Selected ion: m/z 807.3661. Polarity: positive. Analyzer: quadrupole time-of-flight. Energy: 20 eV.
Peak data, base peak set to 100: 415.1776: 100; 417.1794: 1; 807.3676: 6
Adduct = [2M+Na]+
Neutral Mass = 392.1882
Formula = C19H28N4O3S
